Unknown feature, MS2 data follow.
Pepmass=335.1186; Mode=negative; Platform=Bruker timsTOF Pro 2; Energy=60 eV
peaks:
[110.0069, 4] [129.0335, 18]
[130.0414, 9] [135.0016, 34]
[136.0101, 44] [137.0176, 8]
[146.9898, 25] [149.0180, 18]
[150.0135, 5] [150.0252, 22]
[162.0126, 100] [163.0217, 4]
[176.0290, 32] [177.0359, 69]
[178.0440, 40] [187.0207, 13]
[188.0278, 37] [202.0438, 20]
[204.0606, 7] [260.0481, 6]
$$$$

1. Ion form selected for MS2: [M-H]-
2. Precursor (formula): C15H19N4O3S-
3. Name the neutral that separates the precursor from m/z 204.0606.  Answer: C5H9NO3
4. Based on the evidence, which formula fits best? C15H20N4O3S
5. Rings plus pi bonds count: 8
6. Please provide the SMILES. CCOC(=O)c1sc2nc(C)nc(NC(C)CC(N)=O)c2c1C
7. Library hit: ethyl 4-[(1-carbamoylpropan-2-yl)amino]-2,5-dimethylthieno[2,3-d]pyrimidine-6-carboxylate
